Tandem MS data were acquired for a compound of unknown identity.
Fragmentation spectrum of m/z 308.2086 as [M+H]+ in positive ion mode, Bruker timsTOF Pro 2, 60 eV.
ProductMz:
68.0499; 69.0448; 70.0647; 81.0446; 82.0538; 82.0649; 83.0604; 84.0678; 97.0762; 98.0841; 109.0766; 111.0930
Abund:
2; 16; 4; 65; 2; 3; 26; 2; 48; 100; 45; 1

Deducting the [M+H]+ adduct from the precursor gives 308.2086 - 1.0073 = 307.2013 Da.
Mass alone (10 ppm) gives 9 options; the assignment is C15H25N5O2, error +1.6 ppm, RDBE 6.
So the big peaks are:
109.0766 C6H9N2+, loss of C9H17N3O2
98.0841 C5H10N2+, loss of C10H16N3O2
97.0762 C5H9N2+, loss of C10H17N3O2
83.0604 C4H7N2+, loss of C11H19N3O2
82.0649 C5H8N+, loss of C10H18N4O2
81.0446 C4H5N2+, loss of C11H21N3O2
70.0647 C4H8N+, loss of C11H18N4O2
69.0448 C3H5N2+, loss of C12H21N3O2
Fragment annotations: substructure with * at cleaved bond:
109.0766 *Cc1cncn1CC
98.0841 *CN1CCN(*)CC1
97.0762 *c1cncn1CC
83.0604 *N1CCN(*)CC1
Top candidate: 3-{4-[(1-ethyl-1H-imidazol-5-yl)methyl]piperazin-1-yl}oxolane-3-carboxamide, C15H25N5O2, SMILES CCn1cncc1CN1CCN(C2(C(N)=O)CCOC2)CC1
